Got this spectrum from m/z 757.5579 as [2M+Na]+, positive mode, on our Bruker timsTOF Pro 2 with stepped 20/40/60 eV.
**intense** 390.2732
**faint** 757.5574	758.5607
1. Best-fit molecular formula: C20H37N3O3
2. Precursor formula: C40H74N6NaO6+
3. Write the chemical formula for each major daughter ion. 390.2732 C20H37N3NaO3+
